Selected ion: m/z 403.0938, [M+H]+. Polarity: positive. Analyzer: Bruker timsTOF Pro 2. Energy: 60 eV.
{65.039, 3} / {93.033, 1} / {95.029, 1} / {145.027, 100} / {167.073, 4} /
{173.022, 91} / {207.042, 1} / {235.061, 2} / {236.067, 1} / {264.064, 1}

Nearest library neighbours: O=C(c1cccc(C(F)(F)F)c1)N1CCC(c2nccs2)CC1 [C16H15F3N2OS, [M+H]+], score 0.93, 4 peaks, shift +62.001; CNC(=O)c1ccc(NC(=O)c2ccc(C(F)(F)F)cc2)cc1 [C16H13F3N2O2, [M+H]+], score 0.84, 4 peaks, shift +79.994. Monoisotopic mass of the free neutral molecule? 402.0861. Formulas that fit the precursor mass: C17H17F3N2O4S (+1.0 ppm), C15H19F5N2OS2 (+1.6 ppm), C22H14N2O6 (+3.3 ppm), C14H17Cl2FN8O (-5.3 ppm), C17H12F2N6O4 (-5.7 ppm); 225 CHNOPSFCl formulas within 10 ppm. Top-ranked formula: C17H17F3N2O4S. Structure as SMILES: COc1ccc(NC(=O)c2ccc(C(F)(F)F)cc2)cc1S(=O)(=O)N(C)C. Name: N-[3-(dimethylsulfamoyl)-4-methoxyphenyl]-4-(trifluoromethyl)benzamide.
